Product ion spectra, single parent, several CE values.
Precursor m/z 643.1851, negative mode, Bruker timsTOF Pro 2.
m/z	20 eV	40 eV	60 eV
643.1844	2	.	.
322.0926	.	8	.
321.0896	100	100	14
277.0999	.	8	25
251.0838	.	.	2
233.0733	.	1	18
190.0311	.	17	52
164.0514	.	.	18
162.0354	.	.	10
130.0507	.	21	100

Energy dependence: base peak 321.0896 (C15H14FN2O5-) at low CE -> 130.0507 (C5H8NO3-) at high CE.
{"adduct": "[2M-H]-", "fragments": "321.0896 C15H14FN2O5-, 233.0733 C12H10FN2O2-, 190.0311 C10H5FNO2-, 164.0514 C9H7FNO-, 130.0507 C5H8NO3-", "formula": "C15H15FN2O5", "smiles": "O=C1CC(C(=O)N2CCOC(C(=O)O)C2)c2ccc(F)cc2N1"}
